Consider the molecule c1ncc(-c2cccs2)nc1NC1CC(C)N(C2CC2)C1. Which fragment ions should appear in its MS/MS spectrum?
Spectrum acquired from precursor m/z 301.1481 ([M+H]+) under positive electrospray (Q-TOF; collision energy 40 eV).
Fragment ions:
79.055	8	C6H7+
82.066	71	C5H8N+
84.082	6	C5H10N+
94.066	12	C6H8N+
95.074	7	C6H9N+
96.081	10	C6H10N+
107.086	7	C8H11+
124.113	100	C8H14N+
134.007	15
161.018	20	C8H5N2S+
175.033	10	C9H7N2S+
178.044	32	C8H8N3S+
190.045	12	C9H8N3S+
202.044	96	C10H8N3S+
216.060	20	C11H10N3S+
242.075	6	C13H12N3S+
